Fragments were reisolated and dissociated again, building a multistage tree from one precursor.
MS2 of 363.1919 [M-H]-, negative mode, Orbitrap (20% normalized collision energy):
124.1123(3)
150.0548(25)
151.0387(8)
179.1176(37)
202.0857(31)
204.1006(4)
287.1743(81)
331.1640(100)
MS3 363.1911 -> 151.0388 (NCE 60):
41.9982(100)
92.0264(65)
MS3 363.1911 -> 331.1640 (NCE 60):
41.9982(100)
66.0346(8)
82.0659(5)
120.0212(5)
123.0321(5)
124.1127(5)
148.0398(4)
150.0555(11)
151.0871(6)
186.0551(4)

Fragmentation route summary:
C19H27N2O5- -(CH4O)-> C18H23N2O4-
Q: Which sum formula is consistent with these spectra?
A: C19H28N2O5
Q: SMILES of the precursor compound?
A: COC(=O)C(CC(C)C)NC(=O)CCCNC(=O)c1ccc(OC)cc1
